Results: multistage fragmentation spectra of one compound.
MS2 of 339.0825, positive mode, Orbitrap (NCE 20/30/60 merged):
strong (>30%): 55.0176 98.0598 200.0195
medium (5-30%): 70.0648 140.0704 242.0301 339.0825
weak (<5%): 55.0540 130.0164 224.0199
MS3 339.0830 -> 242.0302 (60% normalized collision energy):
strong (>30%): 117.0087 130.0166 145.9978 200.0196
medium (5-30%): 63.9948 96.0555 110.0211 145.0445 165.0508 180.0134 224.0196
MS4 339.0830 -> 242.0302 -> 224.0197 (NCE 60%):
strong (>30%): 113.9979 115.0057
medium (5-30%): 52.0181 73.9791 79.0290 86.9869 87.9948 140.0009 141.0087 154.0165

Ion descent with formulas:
C12H15ClF3N4O2+ -(C5H7NO)-> C7H8ClF3N3O+ -(H2O)-> C7H6ClF3N3+
Adduct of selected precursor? [M+H]+
MolecularFormula: C12H14ClF3N4O2
Structure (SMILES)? c1(Cl)cn(CC(F)(F)F)nc1NC(=O)CC1CCCC(=O)N1
